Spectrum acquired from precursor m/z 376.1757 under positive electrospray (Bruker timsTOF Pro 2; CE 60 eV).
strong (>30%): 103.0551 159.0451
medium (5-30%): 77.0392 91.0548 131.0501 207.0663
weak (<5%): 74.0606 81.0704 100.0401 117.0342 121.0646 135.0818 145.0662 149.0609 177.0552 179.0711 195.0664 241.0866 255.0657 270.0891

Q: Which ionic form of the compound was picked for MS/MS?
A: [M+H]+
Q: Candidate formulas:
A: C20H25NO6 (+0.6 ppm), C13H31ClFN5S2 (-2.5 ppm), C14H30ClNO8 (+6.5 ppm); 70 CHNOPSFCl formulas within 10 ppm
Q: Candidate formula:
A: C20H25NO6
Q: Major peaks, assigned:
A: 159.0451 C10H7O2+; 131.0501 C9H7O+; 103.0551 C8H7+; 91.0548 C7H7+; 77.0392 C6H5+
Q: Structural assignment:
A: COc1c(C)c2c(c(O)c1CC=C(C)CCC(=O)N1CC(O)C1)C(=O)OC2
